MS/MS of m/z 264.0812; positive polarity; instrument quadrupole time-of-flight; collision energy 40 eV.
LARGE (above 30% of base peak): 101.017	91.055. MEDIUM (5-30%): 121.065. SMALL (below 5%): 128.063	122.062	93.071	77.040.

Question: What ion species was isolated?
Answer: [M+H]+
Question: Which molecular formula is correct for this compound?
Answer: C12H13N3O2S
Question: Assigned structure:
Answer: COc1ccccc1CNC(=O)c1snnc1C
